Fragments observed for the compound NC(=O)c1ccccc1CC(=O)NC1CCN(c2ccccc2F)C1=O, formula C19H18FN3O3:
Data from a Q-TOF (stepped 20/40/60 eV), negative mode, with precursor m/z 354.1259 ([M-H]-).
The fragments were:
m/z, INTENSITY, assignment
354.126, 1.00, C19H17FN3O3-
160.041, 0.79, C9H6NO2-
310.137, 0.62, C18H17FN3O-
134.061, 0.55, C8H8NO-
336.116, 0.15, C19H15FN3O2-
116.050, 0.10, C8H6N-
144.046, 0.09, C9H6NO-
110.041, 0.07, C6H5FN-
159.056, 0.05, C9H7N2O-
219.058, 0.05, C11H8FN2O2-
199.089, 0.04, 
CCS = 184.7
